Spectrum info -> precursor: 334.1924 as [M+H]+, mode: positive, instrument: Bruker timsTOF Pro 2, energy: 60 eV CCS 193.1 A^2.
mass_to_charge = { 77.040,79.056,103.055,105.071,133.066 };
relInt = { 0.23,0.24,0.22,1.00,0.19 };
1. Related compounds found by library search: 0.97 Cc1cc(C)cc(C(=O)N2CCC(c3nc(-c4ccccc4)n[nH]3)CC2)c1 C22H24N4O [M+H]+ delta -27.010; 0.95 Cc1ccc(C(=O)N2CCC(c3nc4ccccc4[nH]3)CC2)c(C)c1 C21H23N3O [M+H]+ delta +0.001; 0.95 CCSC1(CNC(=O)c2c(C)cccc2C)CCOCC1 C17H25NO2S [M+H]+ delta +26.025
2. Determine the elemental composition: C21H23N3O
3. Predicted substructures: amide; tertiary amine; nitrile; benzene ring; piperazine
4. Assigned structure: Cc1ccc(C)c(C(=O)N2CCN(Cc3ccc(C#N)cc3)CC2)c1
5. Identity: 4-{[4-(2,5-dimethylbenzoyl)piperazin-1-yl]methyl}benzonitrile
